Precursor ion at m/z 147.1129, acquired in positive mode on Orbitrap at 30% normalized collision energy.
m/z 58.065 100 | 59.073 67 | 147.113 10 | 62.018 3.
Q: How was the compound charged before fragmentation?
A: [M]+
Q: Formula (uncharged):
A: C6H15N2O2+
Q: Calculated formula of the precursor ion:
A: C6H15N2O2+
Q: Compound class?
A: Amino acids, peptides, and analogues
Q: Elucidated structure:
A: C[N+](C)(C)NCCC(=O)O
Q: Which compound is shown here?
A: Mildronate
